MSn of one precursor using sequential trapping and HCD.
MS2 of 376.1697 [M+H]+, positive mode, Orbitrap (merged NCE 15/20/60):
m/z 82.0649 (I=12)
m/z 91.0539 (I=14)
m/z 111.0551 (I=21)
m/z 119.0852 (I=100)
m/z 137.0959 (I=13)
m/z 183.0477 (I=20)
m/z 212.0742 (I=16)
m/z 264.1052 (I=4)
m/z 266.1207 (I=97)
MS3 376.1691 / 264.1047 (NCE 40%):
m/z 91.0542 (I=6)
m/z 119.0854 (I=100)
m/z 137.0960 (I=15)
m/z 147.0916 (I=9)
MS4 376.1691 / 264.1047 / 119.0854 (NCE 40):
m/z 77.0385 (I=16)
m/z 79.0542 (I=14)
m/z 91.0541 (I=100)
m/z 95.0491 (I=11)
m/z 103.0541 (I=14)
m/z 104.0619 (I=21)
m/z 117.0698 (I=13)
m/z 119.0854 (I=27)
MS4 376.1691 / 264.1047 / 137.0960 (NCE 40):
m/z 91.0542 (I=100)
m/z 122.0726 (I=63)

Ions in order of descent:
C19H26N3O3S+, minus C5H8N2O gives C14H18NO2S+, minus C5H7NO2S gives C9H11+
Formula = C19H25N3O3S
Smiles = Cc1cnc(OC2CCN(S(=O)(=O)c3c(C)cc(C)cc3C)CC2)nc1
